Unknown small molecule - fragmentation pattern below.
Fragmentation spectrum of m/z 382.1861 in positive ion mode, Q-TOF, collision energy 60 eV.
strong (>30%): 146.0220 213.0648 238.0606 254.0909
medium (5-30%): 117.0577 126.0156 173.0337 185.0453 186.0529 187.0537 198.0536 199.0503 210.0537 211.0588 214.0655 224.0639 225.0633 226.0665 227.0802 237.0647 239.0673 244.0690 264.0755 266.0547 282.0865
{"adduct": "[M+H]+", "neutral_mass": "381.1776", "precursor_ion": "C18H23F3N5O+", "fragments": "254.0909 C12H11F3N3+, 238.0606 C11H7F3N3+, 146.0220 C6H3F3N+", "formula": "C18H22F3N5O", "rdbe": "9", "groups": "amide, primary amine, pyridine, pyrrolidine, pyrazole, trifluoromethyl", "smiles": "CC(C)c1c(C(=O)N2CCC(CN)C2)cnn1-c1ccc(C(F)(F)F)cn1"}
